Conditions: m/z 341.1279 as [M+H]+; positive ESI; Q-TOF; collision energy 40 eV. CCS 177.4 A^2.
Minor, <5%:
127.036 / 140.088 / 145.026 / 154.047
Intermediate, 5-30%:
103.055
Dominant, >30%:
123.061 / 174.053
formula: C17H16F4N2O
smiles: O=C(CNc1cccc(C(F)(F)F)c1)NCCc1ccc(F)cc1
